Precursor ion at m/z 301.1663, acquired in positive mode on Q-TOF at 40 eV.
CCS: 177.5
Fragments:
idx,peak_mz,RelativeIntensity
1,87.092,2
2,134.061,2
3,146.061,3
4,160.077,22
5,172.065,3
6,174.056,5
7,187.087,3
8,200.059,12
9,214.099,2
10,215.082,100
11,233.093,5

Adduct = [M+H]+
Formula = C16H20N4O2
Smiles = COc1cccc(-c2nc(C(=O)N3CCNCC3)c(C)[nH]2)c1
